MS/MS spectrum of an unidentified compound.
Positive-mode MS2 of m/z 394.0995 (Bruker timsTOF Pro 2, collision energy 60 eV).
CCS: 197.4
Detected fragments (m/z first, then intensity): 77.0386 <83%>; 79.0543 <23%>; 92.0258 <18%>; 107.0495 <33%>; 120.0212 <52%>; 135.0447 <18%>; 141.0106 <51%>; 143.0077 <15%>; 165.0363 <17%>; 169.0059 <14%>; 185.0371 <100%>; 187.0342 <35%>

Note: [M+H]+ assumed; M = 394.0995 - 1.0073 = 393.0922 Da.
167 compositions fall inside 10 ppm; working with C18H20ClN3O3S (+2.1 ppm; RDBE 10).
Subformula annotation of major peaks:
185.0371 C9H10ClO2+, loss of C9H11N3OS
141.0106 C7H6ClO+, loss of C11H15N3O2S
135.0447 C8H7O2+, loss of C10H14ClN3OS
107.0495 C7H7O+, loss of C11H14ClN3O2S; hydroxybenzyl
77.0386 C6H5+, loss of C12H16ClN3O3S; phenyl
Which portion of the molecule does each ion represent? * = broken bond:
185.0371 *Cc1cc(Cl)c(OC)c(OC)c1
135.0447 *c1cc(*)c(OC)c(OC)c1
Verdict: COc1cc(CNc2cc(-c3cccs3)nn2CCO)cc(Cl)c1OC (formula C18H20ClN3O3S).
